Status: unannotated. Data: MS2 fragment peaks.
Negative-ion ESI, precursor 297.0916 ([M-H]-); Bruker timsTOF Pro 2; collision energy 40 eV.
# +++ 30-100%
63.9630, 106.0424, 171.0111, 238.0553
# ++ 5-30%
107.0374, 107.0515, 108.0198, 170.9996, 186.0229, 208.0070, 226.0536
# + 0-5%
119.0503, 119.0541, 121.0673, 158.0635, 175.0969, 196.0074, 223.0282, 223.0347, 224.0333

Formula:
C13H18N2O4S
Give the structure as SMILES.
COc1ccc(S(=O)(=O)NC2(CC(N)=O)CCC2)cc1
